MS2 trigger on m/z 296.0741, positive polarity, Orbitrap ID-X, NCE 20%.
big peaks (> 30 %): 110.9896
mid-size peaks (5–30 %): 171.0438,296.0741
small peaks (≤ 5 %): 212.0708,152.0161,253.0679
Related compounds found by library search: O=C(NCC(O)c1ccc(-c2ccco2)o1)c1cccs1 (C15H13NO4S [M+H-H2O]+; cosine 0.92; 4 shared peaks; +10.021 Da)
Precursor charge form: [M+H-H2O]+
Candidate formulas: C8H17FN5O3PS (0.0 ppm), C17H15NO3S (+0.4 ppm), C9H17ClFN5O2S (-0.5 ppm); 28 CHNOPSFCl formulas within 5 ppm
Q: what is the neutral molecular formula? C17H15NO3S
Annotate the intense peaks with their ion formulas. 212.0708 C13H10NO2+, 171.0438 C11H7O2+, 110.9896 C5H3OS+
Predicted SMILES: c1csc(C(=O)NCC(O)c2ccc(-c3ccco3)cc2)c1
